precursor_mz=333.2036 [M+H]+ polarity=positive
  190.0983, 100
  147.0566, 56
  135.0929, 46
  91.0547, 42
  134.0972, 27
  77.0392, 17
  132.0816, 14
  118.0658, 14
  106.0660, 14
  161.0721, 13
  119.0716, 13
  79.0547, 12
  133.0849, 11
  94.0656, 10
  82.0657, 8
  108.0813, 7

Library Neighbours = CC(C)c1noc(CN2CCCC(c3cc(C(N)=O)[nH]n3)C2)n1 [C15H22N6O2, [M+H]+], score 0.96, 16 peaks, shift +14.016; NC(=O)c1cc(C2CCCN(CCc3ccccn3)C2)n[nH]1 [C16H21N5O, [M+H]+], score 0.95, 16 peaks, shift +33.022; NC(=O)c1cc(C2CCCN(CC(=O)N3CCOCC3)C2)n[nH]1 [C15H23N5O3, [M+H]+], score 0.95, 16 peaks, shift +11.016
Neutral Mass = 332.1961
Candidate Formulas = C16H24N6O2 (+0.8 ppm), C15H29ClN4O2 (-4.8 ppm), C18H33ClOS (+6.8 ppm), C24H25F (+6.9 ppm); 25 CHNOPSFCl formulas within 10 ppm
Formula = C16H24N6O2
Name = 3-{1-[(5-butyl-1,2,4-oxadiazol-3-yl)methyl]piperidin-3-yl}-1H-pyrazole-5-carboxamide
Smiles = C(CCC)c1nc(CN2CCCC(c3cc(C(N)=O)[nH]n3)C2)no1
Instrument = Bruker timsTOF Pro 2
Collision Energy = 60 eV
Ccs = 190.3
